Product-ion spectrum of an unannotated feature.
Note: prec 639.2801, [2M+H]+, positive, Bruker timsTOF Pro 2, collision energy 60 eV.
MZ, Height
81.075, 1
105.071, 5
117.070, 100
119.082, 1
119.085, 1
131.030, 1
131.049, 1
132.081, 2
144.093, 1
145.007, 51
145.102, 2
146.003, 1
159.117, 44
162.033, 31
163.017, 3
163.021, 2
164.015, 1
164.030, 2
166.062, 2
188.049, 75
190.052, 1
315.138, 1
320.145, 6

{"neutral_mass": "319.1354", "precursor_ion": "C32H43N6O4S2+", "fragments": "188.049 C6H10N3O2S+; 145.007 C4H5N2O2S+; 117.070 C9H9+", "formula": "C16H21N3O2S", "rdbe": "8", "groups": "sulfonamide, benzene ring, pyrrolidine, imidazole", "smiles": "CC1CC(c2ccccc2)C(C)N1S(=O)(=O)c1cn(C)cn1"}
